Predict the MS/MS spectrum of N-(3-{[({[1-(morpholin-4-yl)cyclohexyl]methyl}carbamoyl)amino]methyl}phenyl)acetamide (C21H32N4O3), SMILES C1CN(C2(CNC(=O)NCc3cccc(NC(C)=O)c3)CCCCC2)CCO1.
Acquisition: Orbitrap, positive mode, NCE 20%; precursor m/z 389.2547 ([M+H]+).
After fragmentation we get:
dominant [over 30%] | 389.2549 [C21H33N4O3+] 302.1865 [C17H24N3O2+] 208.1080 [C10H14N3O2+] 112.1117 [C7H14N+]
intermediate [5 to 30%] | 199.1803 [C11H23N2O+] 191.0811 [C10H11N2O2+] 165.1020 [C9H13N2O+] 149.0708 [C8H9N2O+] 148.0755 [C9H10NO+] 88.0753 [C4H10NO+]
minor [up to 5%] | 225.1589 [C12H21N2O2+] 149.0593
